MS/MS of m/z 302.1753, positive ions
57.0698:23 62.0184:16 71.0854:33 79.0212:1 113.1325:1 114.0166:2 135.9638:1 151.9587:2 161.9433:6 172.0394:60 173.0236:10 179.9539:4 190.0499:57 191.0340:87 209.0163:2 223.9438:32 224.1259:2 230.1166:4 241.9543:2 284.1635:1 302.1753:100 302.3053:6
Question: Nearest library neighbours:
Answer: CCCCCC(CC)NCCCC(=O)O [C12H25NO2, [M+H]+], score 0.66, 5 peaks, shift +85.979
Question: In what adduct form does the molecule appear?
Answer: [M+H]+
Question: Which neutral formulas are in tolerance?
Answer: C18H23NO3 (+0.8 ppm), C8H21F2N7O3 (+2.1 ppm), C12H24N5O2P (+4.2 ppm); 10 CHNOPSFCl formulas within 5 ppm
Question: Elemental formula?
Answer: C18H23NO3
Question: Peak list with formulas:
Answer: 190.0499 C10H8NO3+, 172.0394 C10H6NO2+, 71.0854 C5H11+
Question: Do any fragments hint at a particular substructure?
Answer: 57.0698 = butyl cation
Question: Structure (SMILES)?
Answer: CCCCC(CC)CNC(=O)c1cc2ccccc2c(=O)o1
Question: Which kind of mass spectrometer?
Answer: Orbitrap ID-X
Question: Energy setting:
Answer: NCE 20
